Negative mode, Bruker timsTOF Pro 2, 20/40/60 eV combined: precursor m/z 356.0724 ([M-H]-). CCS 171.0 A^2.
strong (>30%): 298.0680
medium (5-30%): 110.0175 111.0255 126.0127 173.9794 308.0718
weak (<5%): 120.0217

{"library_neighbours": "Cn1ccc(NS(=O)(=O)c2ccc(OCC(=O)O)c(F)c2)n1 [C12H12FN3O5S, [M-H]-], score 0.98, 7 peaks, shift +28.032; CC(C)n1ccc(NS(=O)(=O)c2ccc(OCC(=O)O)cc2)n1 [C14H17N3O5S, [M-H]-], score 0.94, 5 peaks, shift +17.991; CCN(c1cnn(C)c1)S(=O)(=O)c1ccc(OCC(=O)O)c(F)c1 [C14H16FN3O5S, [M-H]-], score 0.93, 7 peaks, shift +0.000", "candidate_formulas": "C14H16FN3O5S (+0.6 ppm), C9H19F3NO8P (-1.0 ppm), C14H14ClF2N5O2 (-2.1 ppm), C19H13F2NO4 (-4.4 ppm), C22H15NO2S (-7.5 ppm); 111 CHNOPSFCl formulas within 10 ppm", "formula": "C14H16FN3O5S", "smiles": "CC(C)n1ccc(NS(=O)(=O)c2ccc(OCC(=O)O)c(F)c2)n1"}
